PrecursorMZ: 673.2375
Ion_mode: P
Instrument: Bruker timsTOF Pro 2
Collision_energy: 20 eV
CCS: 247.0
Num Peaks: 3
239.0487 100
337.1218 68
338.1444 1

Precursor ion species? [2M+H]+
MolecularFormula: C16H20N2O4S
Can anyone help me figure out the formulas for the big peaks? 337.1218 C16H21N2O4S+; 239.0487 C10H11N2O3S+
Compound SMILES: Cc1nc(S(=O)(=O)NC2(C)CCOCC2)c(-c2ccccc2)o1
